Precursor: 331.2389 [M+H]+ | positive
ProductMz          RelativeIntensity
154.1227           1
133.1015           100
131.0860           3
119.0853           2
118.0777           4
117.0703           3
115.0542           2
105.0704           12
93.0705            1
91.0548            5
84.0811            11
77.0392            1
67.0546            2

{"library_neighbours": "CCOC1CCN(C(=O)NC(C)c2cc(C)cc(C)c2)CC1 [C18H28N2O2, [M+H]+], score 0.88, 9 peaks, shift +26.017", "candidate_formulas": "C13H30N8S (+0.6 ppm), C20H30N2O2 (+2.7 ppm), C10H28F2N8O2 (+3.9 ppm); 13 CHNOPSFCl formulas within 10 ppm", "formula": "C20H30N2O2", "precursor_ion": "C20H31N2O2+", "fragments": "133.1015 C10H13+; 118.0777 C9H10+; 105.0704 C8H9+; 91.0548 C7H7+; 84.0811 C5H10N+", "groups": "amide; alcohol; tertiary amine; benzene ring; pyrrolidine", "smiles": "Cc1cc(C)c(CC(=O)NC2CCCC2N2CCC(O)C2)c(C)c1", "instrument": "Bruker timsTOF Pro 2", "collision_energy": "60 eV", "ccs": "185.4"}
